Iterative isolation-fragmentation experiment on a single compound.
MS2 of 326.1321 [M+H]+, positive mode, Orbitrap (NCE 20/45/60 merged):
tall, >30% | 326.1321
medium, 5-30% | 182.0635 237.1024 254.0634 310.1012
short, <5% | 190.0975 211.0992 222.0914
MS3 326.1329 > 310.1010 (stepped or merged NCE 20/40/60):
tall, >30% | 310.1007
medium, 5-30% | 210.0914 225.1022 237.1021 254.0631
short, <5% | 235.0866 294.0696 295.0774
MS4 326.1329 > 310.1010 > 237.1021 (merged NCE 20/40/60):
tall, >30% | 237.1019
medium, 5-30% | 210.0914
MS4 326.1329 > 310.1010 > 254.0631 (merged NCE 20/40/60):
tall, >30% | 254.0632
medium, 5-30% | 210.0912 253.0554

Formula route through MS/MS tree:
C18H20N3OS+ -(CH4)-> C17H16N3OS+ -(C2H4N2)-> C15H12NOS+
Formula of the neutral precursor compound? C18H19N3OS
Name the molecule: N-[5-(4-methoxy-3,5-dimethyl-2-pyridinyl)-4-phenyl-1,3-thiazol-2-yl]-N-methylamine
Canonical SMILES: c1(OC)c(C)cnc(-c2sc(NC)nc2-c2ccccc2)c1C
